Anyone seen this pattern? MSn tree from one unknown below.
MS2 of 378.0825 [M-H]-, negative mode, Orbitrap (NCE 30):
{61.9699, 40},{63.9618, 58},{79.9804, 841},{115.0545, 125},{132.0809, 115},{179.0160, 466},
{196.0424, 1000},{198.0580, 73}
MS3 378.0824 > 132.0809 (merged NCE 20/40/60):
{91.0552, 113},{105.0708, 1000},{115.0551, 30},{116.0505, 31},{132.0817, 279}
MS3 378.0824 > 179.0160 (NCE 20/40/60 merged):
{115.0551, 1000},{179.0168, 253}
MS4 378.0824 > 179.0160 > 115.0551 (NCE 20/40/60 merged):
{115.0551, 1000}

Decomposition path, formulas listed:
C18H20NO4S2- -(C9H10O4S2)-> C9H10N-
C18H20NO4S2- -(C9H13NO2S)-> C9H7O2S- -(O2S)-> C9H7-
FORMULA	C18H21NO4S2
SMILES	Cc1ccc(CCS(=O)(=O)NC2CS(=O)(=O)Cc3ccccc32)cc1
